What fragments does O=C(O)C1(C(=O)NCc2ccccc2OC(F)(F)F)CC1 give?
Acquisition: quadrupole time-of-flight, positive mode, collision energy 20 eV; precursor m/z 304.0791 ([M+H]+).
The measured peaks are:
[97.029,3]
[109.045,7]
[113.024,3]
[175.037,100]
[257.043,10]
[286.070,15]
[304.080,7]
